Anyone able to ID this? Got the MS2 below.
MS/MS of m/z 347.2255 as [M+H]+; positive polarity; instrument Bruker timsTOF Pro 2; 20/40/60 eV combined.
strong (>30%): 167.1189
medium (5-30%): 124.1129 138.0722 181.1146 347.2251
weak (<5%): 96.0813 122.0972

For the [M+H]+ case the neutral comes to 347.2255 - 1.0073 = 346.2182 Da.
Mass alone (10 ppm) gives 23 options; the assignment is C19H27FN4O, error +3.9 ppm, RDBE 8.
With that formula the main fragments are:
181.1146 C10H14FN2+, loss of C9H14N2O
167.1189 C9H15N2O+, loss of C10H13FN2
138.0722 C8H9FN+, loss of C11H19N3O
124.1129 C8H14N+, loss of C11H14FN3O
The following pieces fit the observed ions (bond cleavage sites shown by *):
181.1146 *N1CCN(c2ccccc2F)CC1
167.1189 *C(=O)NC1CCN(C2CC2)CC1
124.1129 *C1CCN(C2CC2)CC1
Hence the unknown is N1(C(=O)NC2CCN(C3CC3)CC2)CCN(c2ccccc2F)CC1, corresponding to C19H27FN4O.
